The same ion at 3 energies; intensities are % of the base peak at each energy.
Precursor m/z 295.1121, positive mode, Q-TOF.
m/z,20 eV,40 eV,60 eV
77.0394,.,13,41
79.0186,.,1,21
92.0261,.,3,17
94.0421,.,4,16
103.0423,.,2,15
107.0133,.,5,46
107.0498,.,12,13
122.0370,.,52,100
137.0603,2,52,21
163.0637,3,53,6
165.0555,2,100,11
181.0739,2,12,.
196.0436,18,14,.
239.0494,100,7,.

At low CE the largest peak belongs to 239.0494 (C10H11N2O3S+); by high CE, 122.0370 (C7H6O2+) is largest.
- By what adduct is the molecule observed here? [M+H]+
- Suggest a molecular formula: C14H18N2O3S
- Annotation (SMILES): CCC(C)Sc1nnc(-c2cc(OC)cc(OC)c2)o1
- Best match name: 2-(butan-2-ylsulfanyl)-5-(3,5-dimethoxyphenyl)-1,3,4-oxadiazole
